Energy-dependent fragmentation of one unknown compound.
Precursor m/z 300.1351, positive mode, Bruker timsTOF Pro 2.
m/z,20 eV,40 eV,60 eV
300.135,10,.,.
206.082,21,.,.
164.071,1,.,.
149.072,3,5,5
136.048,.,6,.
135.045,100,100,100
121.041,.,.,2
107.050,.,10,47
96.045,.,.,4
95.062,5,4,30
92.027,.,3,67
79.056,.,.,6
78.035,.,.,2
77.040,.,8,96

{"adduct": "[M+H]+", "fragments": "206.082 C11H12NO3+, 135.045 C8H7O2+, 107.050 C7H7O+, 95.062 C5H7N2+, 77.040 C6H5+", "formula": "C16H17N3O3", "smiles": "COc1ccc(C(=O)NCCC(=O)Nc2cccnc2)cc1"}
